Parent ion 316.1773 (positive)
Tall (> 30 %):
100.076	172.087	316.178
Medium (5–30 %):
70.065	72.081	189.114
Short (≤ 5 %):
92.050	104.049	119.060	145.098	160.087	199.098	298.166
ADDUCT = [M+H]+
FORMULA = C16H21N5O2
FRAGMENTS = 298.166 C16H20N5O+, 189.114 C10H13N4+, 172.087 C10H10N3+, 160.087 C9H10N3+, 100.076 C5H10NO+, 72.081 C4H10N+, 70.065 C4H8N+
NEUTRAL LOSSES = H2O (water) to 298.166
DIAGNOSTIC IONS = 100.076 = methylene-morpholinium
SMILES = [nH]1nc(-c2ccccc2)nc1CCNC(=O)C1CN(C)CCO1
NAME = 4-methyl-N-[2-(3-phenyl-1H-1,2,4-triazol-5-yl)ethyl]morpholine-2-carboxamide
INSTRUMENT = Bruker timsTOF Pro 2
COLLISION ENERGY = stepped 20/40/60 eV
CCS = 171.7
